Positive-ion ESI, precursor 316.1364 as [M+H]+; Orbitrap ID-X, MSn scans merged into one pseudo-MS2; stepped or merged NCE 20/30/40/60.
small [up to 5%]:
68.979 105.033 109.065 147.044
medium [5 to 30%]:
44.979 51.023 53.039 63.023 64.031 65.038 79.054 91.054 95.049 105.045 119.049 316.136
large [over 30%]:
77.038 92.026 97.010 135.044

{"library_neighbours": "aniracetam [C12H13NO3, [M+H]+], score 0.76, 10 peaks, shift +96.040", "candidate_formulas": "C18H21NO2S (-0.6 ppm), C10H25N3O4S2 (+1.5 ppm), C15H19F2NO4 (+2.9 ppm), C13H21F4NOS (+3.6 ppm); 20 CHNOPSFCl formulas within 5 ppm", "formula": "C18H21NO2S", "fragments": "119.049 C8H7O+; 97.010 C5H5S+; 95.049 C6H7O+; 91.054 C7H7+; 77.038 C6H5+; 65.038 C5H5+; 53.039 C4H5+; 51.023 C4H3+", "groups": "amide; benzene ring; thiophene", "smiles": "Cc1ccccc1C(=O)N(Cc1cccs1)C1CCOCC1"}
